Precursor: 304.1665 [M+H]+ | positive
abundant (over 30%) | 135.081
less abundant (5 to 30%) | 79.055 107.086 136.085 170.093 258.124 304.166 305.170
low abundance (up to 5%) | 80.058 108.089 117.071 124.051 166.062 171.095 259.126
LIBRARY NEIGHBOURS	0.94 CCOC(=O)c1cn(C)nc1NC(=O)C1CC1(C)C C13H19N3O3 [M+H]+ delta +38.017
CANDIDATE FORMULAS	C16H21N3O3 (+3.1 ppm), C11H22ClN7O (+5.9 ppm), C16H21F4N (-5.9 ppm), C16H24ClF2N (+8.9 ppm), C13H22F5NO (-9.7 ppm); 21 CHNOPSFCl formulas within 10 ppm
FORMULA	C16H21N3O3
PRECURSOR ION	C16H22N3O3+
FRAGMENTS	258.124 C14H16N3O2+, 170.093 C7H12N3O2+, 135.081 C9H11O+
RDBE	8
GROUPS	ester; amide; pyrazole
SMILES	CCOC(=O)c1cn(C)nc1NC(=O)C1C2C3CCC(C3)C12
NAME	ethyl 1-methyl-3-{tricyclo[3.2.1.0,2,4]octane-3-amido}-1H-pyrazole-4-carboxylate
INSTRUMENT	Bruker timsTOF Pro 2
COLLISION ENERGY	20 eV
CCS	176.6
